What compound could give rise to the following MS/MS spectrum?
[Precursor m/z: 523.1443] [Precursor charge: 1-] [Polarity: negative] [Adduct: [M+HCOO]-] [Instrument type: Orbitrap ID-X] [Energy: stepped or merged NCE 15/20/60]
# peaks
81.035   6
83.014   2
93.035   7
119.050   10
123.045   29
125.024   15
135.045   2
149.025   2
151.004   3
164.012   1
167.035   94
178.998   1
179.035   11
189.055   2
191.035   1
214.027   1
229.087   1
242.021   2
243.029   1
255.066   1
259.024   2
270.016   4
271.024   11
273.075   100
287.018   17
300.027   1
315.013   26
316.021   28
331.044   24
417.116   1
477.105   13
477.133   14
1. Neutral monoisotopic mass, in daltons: 478.1475
2. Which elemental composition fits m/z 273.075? C15H13O5-
3. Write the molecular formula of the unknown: C23H26O11
4. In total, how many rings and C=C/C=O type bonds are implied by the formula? 11
5. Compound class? Phenylpropanoids and polyketides > Flavonoids > Flavonoid glycosides
6. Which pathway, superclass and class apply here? Shikimates and Phenylpropanoids > Flavonoids > Chalcones
7. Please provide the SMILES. CC(=O)OCC1OC(Oc2cc(O)cc(O)c2C(=O)CCc2ccc(O)cc2)C(O)C(O)C1O
8. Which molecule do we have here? 1-[2-(6-O-Acetyl-beta-D-glucopyranosyloxy)-4,6-dihydroxyphenyl]-3-(4-hydroxyphenyl)-1-propanone
9. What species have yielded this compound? Kalmia procumbens
